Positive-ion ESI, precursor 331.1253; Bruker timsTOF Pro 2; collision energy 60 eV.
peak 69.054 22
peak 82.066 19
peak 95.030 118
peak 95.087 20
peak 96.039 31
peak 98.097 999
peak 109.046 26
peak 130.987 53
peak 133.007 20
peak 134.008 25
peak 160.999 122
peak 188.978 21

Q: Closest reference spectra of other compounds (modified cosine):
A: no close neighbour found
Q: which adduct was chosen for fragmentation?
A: [M+H]+
Q: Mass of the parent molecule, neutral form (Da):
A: 330.1169
Q: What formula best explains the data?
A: C15H23ClN2O2S
Q: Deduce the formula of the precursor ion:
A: C15H24ClN2O2S+
Q: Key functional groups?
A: secondary amine; sulfonamide; benzene ring; aryl chloride
Q: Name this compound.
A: N-(azepan-4-yl)-2-chloro-N-ethyl-4-methylbenzene-1-sulfonamide
Q: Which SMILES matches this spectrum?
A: CCN(C1CCCNCC1)S(=O)(=O)c1ccc(C)cc1Cl
